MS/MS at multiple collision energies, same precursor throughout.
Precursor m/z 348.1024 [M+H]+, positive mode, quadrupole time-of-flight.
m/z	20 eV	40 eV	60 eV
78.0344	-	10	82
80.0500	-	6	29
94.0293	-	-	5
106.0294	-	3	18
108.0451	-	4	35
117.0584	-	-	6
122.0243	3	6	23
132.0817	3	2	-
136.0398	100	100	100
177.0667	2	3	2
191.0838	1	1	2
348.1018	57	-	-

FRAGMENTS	136.0398 C7H6NO2+, 122.0243 C6H4NO2+, 108.0451 C6H6NO+, 106.0294 C6H4NO+, 80.0500 C5H6N+, 78.0344 C5H4N+
FORMULA	C16H17N3O4S
SMILES	O(C)c1ncccc1C(=O)N1CC(S(=O)(=O)Nc2ccccc2)C1
